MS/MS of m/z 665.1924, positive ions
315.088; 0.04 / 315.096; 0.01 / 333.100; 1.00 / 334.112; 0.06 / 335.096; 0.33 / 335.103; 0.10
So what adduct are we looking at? [2M+H]+. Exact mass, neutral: 332.0928. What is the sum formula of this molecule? C17H17ClN2O3. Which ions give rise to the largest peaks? 333.100 C17H18ClN2O3+. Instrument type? Bruker timsTOF Pro 2. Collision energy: 40 eV. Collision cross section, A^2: 244.6.
